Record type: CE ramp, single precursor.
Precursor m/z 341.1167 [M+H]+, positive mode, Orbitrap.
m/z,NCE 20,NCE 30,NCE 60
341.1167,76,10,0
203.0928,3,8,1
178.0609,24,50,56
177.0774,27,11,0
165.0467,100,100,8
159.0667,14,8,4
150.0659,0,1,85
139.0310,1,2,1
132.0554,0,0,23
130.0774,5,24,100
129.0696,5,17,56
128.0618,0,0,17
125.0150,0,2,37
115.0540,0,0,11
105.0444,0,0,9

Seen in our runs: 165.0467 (C10H10Cl+) tops the low-energy scan, 130.0774 (C10H10+) tops the high-energy scan.
1. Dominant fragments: 177.0774 C8H9N4O+; 165.0467 C10H10Cl+; 159.0667 C8H7N4+; 132.0554 C7H6N3+; 130.0774 C10H10+; 129.0696 C10H9+; 128.0618 C10H8+; 125.0150 C7H6Cl+
2. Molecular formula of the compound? C18H17ClN4O
3. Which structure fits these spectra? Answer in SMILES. Cc1nc2nccc(C(=O)NC3CC(c4ccc(Cl)cc4)C3)c2[nH]1
